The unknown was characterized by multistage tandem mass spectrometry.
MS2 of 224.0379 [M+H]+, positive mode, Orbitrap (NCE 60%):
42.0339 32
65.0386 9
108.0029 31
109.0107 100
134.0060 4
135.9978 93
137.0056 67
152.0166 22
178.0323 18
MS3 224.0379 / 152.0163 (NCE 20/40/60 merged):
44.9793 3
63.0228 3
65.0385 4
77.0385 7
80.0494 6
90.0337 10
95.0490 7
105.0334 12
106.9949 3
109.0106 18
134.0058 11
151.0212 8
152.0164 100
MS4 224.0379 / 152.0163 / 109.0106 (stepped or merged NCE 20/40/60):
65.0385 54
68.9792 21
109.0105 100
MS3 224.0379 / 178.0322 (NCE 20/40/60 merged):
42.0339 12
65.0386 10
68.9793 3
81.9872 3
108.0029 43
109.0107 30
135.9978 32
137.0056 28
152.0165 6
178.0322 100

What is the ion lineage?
C10H10NO3S+, minus C3H4O2 gives C7H6NOS+, minus CHNO gives C6H5S+
C10H10NO3S+, minus CH2O2 gives C9H8NOS+
{"formula": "C10H9NO3S", "smiles": "CC(C(=O)O)n1sc2ccccc2c1=O"}
